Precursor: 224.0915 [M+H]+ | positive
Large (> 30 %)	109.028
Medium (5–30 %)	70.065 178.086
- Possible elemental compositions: C9H15F2NOS (-0.1 ppm), C11H13NO4 (-1.1 ppm), C6H14ClN5O2 (+2.8 ppm)
- Top-ranked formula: C11H13NO4
- PRECURSOR_FORMULA: C11H14NO4+
- Which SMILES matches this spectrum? Cc1occc1C(=O)NC1(C(=O)O)CCC1
- Instrument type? Orbitrap ID-X
- Collision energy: NCE 20%
